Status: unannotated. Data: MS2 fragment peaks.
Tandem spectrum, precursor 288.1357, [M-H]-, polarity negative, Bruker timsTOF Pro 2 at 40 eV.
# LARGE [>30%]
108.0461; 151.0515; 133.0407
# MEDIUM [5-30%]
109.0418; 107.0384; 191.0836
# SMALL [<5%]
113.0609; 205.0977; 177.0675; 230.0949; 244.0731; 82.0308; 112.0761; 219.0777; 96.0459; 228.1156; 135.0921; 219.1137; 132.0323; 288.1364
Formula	C15H19N3O3
Groups	amide; phenol; pyridine
Smiles	Cc1noc(C)c1C(CC)NC(=O)c1cncc(C)c1O
